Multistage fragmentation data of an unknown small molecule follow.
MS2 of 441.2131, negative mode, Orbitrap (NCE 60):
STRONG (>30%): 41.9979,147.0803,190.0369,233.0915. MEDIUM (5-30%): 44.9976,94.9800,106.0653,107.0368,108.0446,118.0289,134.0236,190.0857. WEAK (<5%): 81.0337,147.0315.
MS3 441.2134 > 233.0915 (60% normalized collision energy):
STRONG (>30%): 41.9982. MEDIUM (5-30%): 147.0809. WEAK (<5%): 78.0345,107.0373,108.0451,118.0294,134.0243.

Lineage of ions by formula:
C23H29N4O5- -(C11H16N2O2)-> C12H13N2O3-
adduct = [M+HCOO]-
formula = C22H28N4O3
smiles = CC(C)C(NC(=O)N1CCN(c2ccccc2)CC1)C(=O)Nc1ccc(O)cc1
